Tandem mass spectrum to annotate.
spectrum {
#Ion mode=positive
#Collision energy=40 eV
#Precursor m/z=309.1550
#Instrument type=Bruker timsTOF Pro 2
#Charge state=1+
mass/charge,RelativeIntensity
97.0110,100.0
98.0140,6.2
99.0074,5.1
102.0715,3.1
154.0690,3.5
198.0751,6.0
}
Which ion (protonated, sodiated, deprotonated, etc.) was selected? [M+H]+. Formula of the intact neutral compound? C15H21FN4S. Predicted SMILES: CN(Cc1ncc[nH]1)CC1CC(F)CN1Cc1cccs1. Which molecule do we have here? {[(2S,4S)-4-fluoro-1-[(thiophen-2-yl)methyl]pyrrolidin-2-yl]methyl}[(1H-imidazol-2-yl)methyl]methylamine.
